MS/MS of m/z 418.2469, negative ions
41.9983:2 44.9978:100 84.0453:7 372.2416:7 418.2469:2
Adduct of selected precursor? [M+HCOO]-
Formula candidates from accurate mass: C18H36N3O3P (-2.0 ppm), C19H36ClN3O2 (-2.4 ppm), C20H31N5O2 (+2.5 ppm), C20H39NOS2 (+3.7 ppm), C17H35ClF3N3 (+4.1 ppm); 11 CHNOPSFCl formulas within 5 ppm
Elemental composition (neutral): C20H31N5O2
Which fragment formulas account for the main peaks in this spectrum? 372.2416 C20H30N5O2-, 84.0453 C4H6NO-
Which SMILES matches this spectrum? CC1CCN(C(=O)N2CC(CNC(=O)C3CC3)C(c3cncn3C)C2)CC1
MS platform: Orbitrap ID-X, MSn scans merged into one pseudo-MS2
Collision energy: stepped or merged NCE 15/20/40/60
